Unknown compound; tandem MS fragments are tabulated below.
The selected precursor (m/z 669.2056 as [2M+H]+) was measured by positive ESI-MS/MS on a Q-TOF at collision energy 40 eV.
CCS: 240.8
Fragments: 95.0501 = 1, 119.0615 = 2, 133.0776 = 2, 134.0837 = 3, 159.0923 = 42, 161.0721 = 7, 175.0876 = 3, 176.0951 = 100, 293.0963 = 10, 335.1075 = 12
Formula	C16H18N2O4S
Smiles	Cc1cc(S(=O)(=O)N2c3ccccc3NC(=O)CC2C)c(C)o1
